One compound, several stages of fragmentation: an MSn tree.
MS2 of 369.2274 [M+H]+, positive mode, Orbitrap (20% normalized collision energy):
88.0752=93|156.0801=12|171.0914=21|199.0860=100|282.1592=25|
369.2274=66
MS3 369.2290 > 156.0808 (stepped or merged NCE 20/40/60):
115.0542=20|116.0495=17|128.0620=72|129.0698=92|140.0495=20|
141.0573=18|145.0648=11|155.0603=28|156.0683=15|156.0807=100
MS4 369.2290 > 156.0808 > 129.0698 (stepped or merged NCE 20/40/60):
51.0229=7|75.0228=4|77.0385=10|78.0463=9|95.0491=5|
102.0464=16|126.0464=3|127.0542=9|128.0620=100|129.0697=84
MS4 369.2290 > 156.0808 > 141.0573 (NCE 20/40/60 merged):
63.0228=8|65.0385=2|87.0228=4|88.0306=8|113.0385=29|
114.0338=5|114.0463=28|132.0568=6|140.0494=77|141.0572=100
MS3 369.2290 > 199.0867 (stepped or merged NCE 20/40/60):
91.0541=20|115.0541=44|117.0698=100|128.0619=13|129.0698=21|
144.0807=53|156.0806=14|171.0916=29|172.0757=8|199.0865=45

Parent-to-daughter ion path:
C21H29N4O2+ -(C10H19N3O2)-> C11H10N+ -(CHN)-> C10H9+
C21H29N4O2+ -(C10H19N3O2)-> C11H10N+ -(CH3)-> C10H7N+
- Predicted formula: C21H28N4O2
- Tentative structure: c1(C(CNc2oc(C(C)(C)C)nc2C#N)N2CCOCC2)ccc(C)cc1
